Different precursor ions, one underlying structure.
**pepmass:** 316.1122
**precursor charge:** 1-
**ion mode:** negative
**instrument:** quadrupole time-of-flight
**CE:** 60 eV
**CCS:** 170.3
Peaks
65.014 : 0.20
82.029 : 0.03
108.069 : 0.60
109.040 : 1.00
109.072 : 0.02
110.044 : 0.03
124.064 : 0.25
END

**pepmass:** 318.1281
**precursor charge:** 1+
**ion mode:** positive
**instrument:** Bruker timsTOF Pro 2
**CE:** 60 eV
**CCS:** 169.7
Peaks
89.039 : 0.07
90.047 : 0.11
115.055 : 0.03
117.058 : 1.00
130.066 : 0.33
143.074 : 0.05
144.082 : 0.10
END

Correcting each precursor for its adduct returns 317.1195 from 316.1122 as [M-H]-, 317.1208 from 318.1281 as [M+H]+.
Q: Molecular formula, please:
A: C16H19N3O2S
Q: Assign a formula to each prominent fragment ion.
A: from the [M-H]- precursor, 108.069 C6H8N2-, 65.014 C3HN2-
Q: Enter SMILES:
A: CC(C)c1nc(S(=O)(=O)N2CC3(CC3)c3ccccc32)c[nH]1
